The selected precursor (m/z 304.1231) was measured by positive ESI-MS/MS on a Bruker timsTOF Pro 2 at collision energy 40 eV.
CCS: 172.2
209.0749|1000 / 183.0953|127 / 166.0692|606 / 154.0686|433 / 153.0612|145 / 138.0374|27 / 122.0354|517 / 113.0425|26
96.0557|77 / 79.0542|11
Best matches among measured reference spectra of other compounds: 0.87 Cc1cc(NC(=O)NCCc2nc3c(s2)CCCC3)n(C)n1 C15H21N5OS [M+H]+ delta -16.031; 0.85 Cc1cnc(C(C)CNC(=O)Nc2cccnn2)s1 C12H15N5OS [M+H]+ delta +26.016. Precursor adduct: [M+H]+. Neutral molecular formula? C14H17N5OS. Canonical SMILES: O=C(NCCc1nc2c(s1)CCCC2)Nc1cccnn1.
